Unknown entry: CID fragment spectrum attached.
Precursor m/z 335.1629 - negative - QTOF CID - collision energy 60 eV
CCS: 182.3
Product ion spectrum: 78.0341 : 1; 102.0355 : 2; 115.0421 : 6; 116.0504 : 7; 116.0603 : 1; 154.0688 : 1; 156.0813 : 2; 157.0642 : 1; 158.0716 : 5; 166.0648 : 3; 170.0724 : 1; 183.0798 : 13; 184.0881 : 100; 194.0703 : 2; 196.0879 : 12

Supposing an [M-H]- ion, M works out to 335.1629 + 1.0073 = 336.1702 Da.
Accurate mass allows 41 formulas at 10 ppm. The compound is C18H20N6O (+0.9 ppm, 12 rings plus double bonds).
What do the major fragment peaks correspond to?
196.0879 C12H10N3-, loss of C6H9N3O
184.0881 C11H10N3-, loss of C7H9N3O
158.0716 C9H8N3-, loss of C9H11N3O
Cleavage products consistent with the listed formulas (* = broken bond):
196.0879 *CCCC(*)c1nc(-c2ccccc2)n[nH]1
184.0881 *CCC(*)c1nc(-c2ccccc2)n[nH]1
158.0716 *C(*)c1nc(-c2ccccc2)n[nH]1
Verdict: Cc1cc(C(=O)N2CCCC2c2nc(-c3ccccc3)n[nH]2)nn1C (formula C18H20N6O).
